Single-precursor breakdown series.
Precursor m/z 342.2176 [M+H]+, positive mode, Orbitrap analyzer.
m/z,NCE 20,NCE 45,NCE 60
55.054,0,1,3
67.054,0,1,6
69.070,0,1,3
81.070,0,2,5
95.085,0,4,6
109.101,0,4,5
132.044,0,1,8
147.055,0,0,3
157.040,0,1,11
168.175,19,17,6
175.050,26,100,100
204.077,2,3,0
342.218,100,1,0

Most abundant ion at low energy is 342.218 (C20H28N3O2+); at high energy it is 175.050 (C9H7N2O2+).
Question: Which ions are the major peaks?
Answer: 175.050 C9H7N2O2+; 168.175 C11H22N+; 157.040 C9H5N2O+
Question: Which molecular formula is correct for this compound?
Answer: C20H27N3O2
Question: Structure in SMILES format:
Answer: O=C(Nc1cccc2c1CNC2=O)N1CCCC2(CCCCC2)CC1
